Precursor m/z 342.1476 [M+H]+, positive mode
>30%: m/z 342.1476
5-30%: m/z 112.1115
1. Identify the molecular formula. C15H23N3O4S
2. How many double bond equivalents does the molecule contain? 6
3. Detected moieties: amide; methoxy; tertiary amine; sulfonamide; benzene ring; pyrrolidine
4. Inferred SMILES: c1(C(=O)NCC2CCCN2CC)cc(S(N)(=O)=O)ccc1OC
5. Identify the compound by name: Levosulpiride
6. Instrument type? Orbitrap ID-X
7. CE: 20% (normalized)
